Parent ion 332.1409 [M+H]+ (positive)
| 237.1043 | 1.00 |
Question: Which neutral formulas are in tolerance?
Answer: C17H18FN3O3 (+1.2 ppm), C13H22F4NO2P (+3.6 ppm), C12H24F2NO5P (-7.2 ppm), C15H18ClN7 (+7.3 ppm); 55 CHNOPSFCl formulas within 10 ppm
Question: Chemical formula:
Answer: C17H18FN3O3
Question: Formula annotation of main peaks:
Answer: 237.1043 C12H14FN2O2+
Question: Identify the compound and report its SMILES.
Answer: COC1CC(COc2cccnc2)N(C(=O)c2ncccc2F)C1
Question: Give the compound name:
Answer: 3-fluoro-2-[(2R,4R)-4-methoxy-2-[(pyridin-3-yloxy)methyl]pyrrolidine-1-carbonyl]pyridine
Question: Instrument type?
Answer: Bruker timsTOF Pro 2
Question: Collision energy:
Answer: 20 eV
Question: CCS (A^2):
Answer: 174.7
